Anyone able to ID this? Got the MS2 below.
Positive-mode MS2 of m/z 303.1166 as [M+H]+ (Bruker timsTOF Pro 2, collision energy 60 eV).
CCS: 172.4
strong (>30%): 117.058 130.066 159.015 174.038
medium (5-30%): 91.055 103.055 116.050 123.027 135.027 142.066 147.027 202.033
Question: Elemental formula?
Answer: C16H18N2O2S
Question: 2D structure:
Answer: Cc1ccc(-c2nc(C(=O)N3CCOC(C)C3)cs2)cc1
